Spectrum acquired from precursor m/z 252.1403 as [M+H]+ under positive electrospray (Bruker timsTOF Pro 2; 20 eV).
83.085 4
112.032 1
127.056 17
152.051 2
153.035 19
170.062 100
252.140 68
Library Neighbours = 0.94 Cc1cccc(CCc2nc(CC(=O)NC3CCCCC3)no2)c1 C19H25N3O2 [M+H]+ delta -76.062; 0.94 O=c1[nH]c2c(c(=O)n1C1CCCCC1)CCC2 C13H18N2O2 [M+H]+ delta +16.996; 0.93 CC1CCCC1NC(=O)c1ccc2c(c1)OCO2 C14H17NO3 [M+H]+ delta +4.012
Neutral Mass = 251.1322
Formula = C14H18FNO2
Fragments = 170.062 C8H9FNO2+; 153.035 C8H6FO2+; 127.056 C7H8FO+; 83.085 C6H11+
Groups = amide, methoxy, benzene ring, aryl fluoride
Smiles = COc1ccc(C(=O)NC2CCCCC2)cc1F
